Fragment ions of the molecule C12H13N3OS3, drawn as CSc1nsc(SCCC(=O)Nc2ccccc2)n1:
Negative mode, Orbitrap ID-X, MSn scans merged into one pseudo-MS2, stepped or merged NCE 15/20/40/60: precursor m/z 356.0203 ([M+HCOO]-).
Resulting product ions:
mz:57.9755 | intensity:1.00; mz:117.0458 | intensity:0.13; mz:162.9462 | intensity:0.43; mz:222.0164 | intensity:0.05
